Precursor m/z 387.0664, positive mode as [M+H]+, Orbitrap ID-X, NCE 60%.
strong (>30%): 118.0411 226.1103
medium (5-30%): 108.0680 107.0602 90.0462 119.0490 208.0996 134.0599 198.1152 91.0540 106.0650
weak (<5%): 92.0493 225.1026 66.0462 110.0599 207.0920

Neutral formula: C20H16Cl2N2O2. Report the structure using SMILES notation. O=C(NCc1ccccn1)c1ccc(COc2cc(Cl)ccc2Cl)cc1.
